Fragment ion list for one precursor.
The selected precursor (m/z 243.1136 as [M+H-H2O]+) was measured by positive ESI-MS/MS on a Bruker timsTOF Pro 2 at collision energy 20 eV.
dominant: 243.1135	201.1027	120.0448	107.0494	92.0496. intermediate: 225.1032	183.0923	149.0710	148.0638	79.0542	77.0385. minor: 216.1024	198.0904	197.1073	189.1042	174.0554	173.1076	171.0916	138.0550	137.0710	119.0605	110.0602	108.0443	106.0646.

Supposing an [M+H-H2O]+ ion, M works out to 243.1136 + 17.0033 = 260.1169 Da.
How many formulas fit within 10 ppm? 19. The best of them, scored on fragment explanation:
C11H17FN2O4 -1.3 ppm, 97%
C14H16N2O3 +3.1 ppm, 99%
C9H17ClN6O +6.3 ppm, 86%
C8H17N6O2P +7.0 ppm, 99%
C7H13FN8O2 +9.0 ppm, 89%
Rather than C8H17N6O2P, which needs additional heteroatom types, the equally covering C14H16N2O3 is selected (+3.1 ppm, RDBE 8).
My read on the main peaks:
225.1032 C14H13N2O+, loss of water (H2O)
201.1027 C12H13N2O+, loss of C2H2O
183.0923 C12H11N2+, loss of C2H4O2
148.0638 C8H8N2O+, loss of C6H7O
120.0448 C7H6NO+, loss of C7H9NO
107.0494 C7H7O+, loss of C7H8N2O
92.0496 C6H6N+, loss of C8H9NO2
79.0542 C6H7+, loss of C8H8N2O2
77.0385 C6H5+, loss of C8H10N2O2
Which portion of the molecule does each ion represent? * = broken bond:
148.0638 *C(*)NC(=O)c1cc(C)ccn1
120.0448 *C(=O)c1cc(C)ccn1
107.0494 *C(=O)C1CC1C1CC1*
92.0496 *c1cc(C)ccn1
Matched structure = (1RS,1'RS&,2RS,2'RS&)-2'-(4-methylpyridine-2-amido)-[1,1'-bi(cyclopropane)]-2-carboxylic acid, C14H16N2O3, Cc1ccnc(C(=O)NC2CC2C2CC2C(=O)O)c1
